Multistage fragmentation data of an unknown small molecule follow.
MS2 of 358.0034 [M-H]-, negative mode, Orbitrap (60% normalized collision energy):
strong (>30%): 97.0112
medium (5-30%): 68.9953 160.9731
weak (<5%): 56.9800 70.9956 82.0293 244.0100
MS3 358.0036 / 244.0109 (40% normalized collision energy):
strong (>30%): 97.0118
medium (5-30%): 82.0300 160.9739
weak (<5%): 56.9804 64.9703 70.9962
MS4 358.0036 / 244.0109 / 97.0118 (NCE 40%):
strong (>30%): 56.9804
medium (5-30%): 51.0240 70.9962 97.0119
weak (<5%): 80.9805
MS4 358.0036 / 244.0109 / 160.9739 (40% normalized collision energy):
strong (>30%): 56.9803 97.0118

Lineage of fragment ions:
C11H11F3NO5S2-, minus C2HF3O2 gives C9H10NO3S2-, minus C4H5NO3S gives C5H5S-
C11H11F3NO5S2-, minus C2HF3O2 gives C9H10NO3S2-, minus C4H5NO gives C5H5O2S2-
Suggest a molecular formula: C11H12F3NO5S2
Annotation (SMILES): Cc1csc(C(=O)O)c1S(=O)(=O)N1CCC(O)(C(F)(F)F)C1
